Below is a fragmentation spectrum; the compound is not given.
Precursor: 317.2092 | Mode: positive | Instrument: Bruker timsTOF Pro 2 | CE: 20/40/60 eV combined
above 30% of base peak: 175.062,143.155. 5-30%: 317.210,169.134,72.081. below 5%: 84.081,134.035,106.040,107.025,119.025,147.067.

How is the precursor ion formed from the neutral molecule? [M+H]+. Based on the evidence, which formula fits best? C16H24N6O. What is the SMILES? CCN(C)CC1CCN(C(=O)Nc2ccc3nc(C)nn3c2)C1. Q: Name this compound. 3-{[ethyl(methyl)amino]methyl}-N-{2-methyl-[1,2,4]triazolo[1,5-a]pyridin-6-yl}pyrrolidine-1-carboxamide.
